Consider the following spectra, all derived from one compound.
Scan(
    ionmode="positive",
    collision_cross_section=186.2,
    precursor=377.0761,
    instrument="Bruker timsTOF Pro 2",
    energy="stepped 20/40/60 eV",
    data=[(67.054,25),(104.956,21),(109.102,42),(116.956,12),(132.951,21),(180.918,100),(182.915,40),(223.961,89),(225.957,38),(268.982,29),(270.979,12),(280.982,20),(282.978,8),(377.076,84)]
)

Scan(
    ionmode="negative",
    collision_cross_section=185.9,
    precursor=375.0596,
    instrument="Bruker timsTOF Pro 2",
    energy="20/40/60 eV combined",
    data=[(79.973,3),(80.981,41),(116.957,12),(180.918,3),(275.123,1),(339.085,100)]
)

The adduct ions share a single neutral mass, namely 376.0688 from 377.0761 as [M+H]+; 376.0669 from 375.0596 as [M-H]-.
Neutral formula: C15H21ClN2O3S2
Write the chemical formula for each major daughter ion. from the [M+H]+ precursor, 268.982 C7H10ClN2O3S2+; 223.961 C6H7ClNO2S2+; 180.918 C4H2ClO2S2+; 109.102 C8H13+; 67.054 C5H7+
2D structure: CN(CC(=O)NCCC1=CCCCC1)S(=O)(=O)c1ccc(Cl)s1
